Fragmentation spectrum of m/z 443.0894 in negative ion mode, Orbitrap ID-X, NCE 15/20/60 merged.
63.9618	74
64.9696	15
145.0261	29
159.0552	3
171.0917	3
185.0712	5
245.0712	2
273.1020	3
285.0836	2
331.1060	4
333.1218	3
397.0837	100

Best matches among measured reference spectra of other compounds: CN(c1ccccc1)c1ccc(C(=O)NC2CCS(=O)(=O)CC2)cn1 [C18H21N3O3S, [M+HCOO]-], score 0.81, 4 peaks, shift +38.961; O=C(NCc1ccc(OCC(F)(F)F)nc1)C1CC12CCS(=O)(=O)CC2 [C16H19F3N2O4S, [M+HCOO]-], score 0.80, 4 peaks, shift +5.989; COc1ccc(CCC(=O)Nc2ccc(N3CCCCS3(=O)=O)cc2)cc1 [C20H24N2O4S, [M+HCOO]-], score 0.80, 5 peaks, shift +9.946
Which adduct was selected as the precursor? [M+HCOO]-
Neutral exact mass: 398.0912
What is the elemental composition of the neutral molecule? C18H17F3N2O3S
Peak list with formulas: 397.0837 C18H16F3N2O3S-, 331.1060 C18H14F3N2O-, 63.9618 O2S-
Output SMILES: O=C(Nc1ccc(N2CCCCS2(=O)=O)cc1)c1ccccc1C(F)(F)F
